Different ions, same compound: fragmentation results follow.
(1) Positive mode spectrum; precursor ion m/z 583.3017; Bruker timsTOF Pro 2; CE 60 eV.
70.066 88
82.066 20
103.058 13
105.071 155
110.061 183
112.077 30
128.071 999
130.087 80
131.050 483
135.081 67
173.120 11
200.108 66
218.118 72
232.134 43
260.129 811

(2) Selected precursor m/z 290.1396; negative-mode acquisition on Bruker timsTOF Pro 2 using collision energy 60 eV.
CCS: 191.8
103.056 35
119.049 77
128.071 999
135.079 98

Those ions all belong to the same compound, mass 291.1472 from 583.3017 as [2M+H]+; 291.1469 from 290.1396 as [M-H]-.
formula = C16H21NO4
fragments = from the [2M+H]+ precursor, 260.129 C15H18NO3+; 131.050 C9H7O+; 128.071 C6H10NO2+; 110.061 C6H8NO+; 105.071 C8H9+
smiles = C1CC(CC(=O)O)N(C(=O)Cc2cccc(COC)c2)C1
